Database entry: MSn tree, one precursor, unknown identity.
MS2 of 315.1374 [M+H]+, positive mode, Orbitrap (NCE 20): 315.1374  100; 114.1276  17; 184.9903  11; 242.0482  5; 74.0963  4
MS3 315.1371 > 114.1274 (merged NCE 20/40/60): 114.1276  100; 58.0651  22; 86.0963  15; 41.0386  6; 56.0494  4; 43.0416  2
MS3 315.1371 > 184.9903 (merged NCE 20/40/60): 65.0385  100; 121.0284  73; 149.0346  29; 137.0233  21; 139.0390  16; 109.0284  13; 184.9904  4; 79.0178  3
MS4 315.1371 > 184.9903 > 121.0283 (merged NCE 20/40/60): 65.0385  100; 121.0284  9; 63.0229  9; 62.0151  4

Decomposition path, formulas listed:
C14H23N2O4S+ -(C7H7NO4S)-> C7H16N+
C14H23N2O4S+ -(C7H18N2)-> C7H5O4S+ -(O2S)-> C7H5O2+
Formula:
C14H22N2O4S
Proposed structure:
CCN(CC)C(C)CNS(=O)(=O)c1ccc2c(c1)OCO2
